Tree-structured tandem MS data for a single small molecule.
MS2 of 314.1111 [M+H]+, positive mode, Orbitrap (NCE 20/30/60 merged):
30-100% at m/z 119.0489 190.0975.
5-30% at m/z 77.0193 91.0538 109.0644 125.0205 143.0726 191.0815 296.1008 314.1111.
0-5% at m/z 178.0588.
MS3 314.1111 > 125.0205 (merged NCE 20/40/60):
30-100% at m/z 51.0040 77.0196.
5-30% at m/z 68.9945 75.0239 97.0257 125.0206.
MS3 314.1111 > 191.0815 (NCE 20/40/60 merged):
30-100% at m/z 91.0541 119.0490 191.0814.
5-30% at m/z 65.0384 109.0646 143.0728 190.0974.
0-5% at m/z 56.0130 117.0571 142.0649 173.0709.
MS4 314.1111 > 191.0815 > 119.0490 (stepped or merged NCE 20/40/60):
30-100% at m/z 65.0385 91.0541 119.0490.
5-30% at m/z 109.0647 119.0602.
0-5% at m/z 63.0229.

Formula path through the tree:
C14H15F3N3O2+ -(C10H11N3O)-> C4H4F3O+
FORMULA: C14H14F3N3O2
NAME: 4,4,4-trifluoro-N-{[5-(3-methylphenyl)-1,2,4-oxadiazol-3-yl]methyl}butanamide
SMILES: FC(F)(F)CCC(=O)NCc1noc(-c2cccc(C)c2)n1
